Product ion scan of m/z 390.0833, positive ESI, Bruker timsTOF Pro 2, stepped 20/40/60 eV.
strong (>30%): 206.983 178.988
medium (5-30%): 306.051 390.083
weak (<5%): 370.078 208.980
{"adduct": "[M+H]+", "formula": "C16H15ClF3N3O3", "smiles": "COC1CC(c2nc(C)no2)N(C(=O)c2ccc(Cl)cc2C(F)(F)F)C1"}
